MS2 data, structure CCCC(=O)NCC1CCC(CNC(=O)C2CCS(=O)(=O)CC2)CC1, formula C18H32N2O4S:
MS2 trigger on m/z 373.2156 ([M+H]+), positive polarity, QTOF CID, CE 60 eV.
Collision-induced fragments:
65.039 ... 10
67.054 ... 85
69.070 ... 12
71.050 ... 3
79.054 ... 3
81.070 ... 11
88.076 ... 10
109.102 ... 52
126.128 ... 20
133.032 ... 100
135.029 ... 6
161.028 ... 25
